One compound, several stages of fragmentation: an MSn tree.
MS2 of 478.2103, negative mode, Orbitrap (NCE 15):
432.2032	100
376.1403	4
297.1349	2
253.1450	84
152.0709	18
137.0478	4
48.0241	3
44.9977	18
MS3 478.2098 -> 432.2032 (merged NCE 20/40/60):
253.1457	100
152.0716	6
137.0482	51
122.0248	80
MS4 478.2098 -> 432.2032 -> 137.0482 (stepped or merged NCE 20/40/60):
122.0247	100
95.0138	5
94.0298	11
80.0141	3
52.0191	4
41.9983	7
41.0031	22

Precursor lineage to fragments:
C25H28N5O5- -(CH2O2)-> C24H26N5O3- -(C17H19N4O)-> C7H7NO2-
What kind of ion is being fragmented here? [M+HCOO]-
Neutral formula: C24H27N5O3
What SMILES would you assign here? c1cc(NC(=O)Nc2cccc(-c3ccc(N4CCCCC4)nn3)c2)c(OC)cc1OC
What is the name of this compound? 3-(2,4-DIMETHOXYPHENYL)-1-{3-[6-(PIPERIDIN-1-YL)PYRIDAZIN-3-YL]PHENYL}UREA
